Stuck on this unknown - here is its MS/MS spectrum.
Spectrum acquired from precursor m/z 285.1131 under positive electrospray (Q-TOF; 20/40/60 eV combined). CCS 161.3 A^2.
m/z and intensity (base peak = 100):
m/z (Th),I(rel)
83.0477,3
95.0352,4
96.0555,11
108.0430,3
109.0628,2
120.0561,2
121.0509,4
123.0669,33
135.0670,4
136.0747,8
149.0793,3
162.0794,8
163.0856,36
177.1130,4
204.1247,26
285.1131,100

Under [M+H]+, neutral M equals 285.1131 - 1.0073 = 284.1058 Da.
Accurate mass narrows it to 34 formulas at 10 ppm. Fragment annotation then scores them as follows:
C10H16N6O2S +1.0 ppm, 100%
C12H17ClN4O2 +6.4 ppm, 98%
C11H17N4O3P +7.0 ppm, 83%
C10H13FN6O3 +8.8 ppm, 100%
Same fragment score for C10H16N6O2S and C10H13FN6O3; reported formula C10H16N6O2S (error +1.0 ppm, RDBE 6).
Peak-by-peak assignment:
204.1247 C10H14N5+, loss of H3NO2S
135.0670 C6H7N4+, loss of C4H10N2O2S
121.0509 C5H5N4+, loss of C5H12N2O2S
Explained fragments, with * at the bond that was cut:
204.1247 *C(C)CNc1cc(CC)nc2ncnn12
135.0670 *Cc1cc(*)n2ncnc2n1
121.0509 *c1cc(*)n2ncnc2n1
Pretty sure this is CCc1cc(NCC(C)S(N)(=O)=O)n2ncnc2n1 - formula checks out as C10H16N6O2S.
